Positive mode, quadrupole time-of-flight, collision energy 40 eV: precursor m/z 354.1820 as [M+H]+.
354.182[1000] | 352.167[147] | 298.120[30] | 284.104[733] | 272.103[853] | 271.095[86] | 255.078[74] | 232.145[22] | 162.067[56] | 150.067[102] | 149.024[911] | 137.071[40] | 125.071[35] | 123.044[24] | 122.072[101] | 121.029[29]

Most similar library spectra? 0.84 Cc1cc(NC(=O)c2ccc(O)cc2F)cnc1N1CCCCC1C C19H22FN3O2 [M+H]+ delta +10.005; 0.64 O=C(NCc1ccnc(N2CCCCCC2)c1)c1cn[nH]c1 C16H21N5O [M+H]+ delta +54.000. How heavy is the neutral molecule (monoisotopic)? 353.1739. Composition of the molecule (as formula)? C20H23N3O3. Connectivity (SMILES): Cc1cc(NC(=O)c2ccc3c(c2)OCO3)cnc1N1CCCCC1C. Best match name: N-[5-methyl-6-(2-methylpiperidin-1-yl)pyridin-3-yl]-1,3-dioxaindane-5-carboxamide.
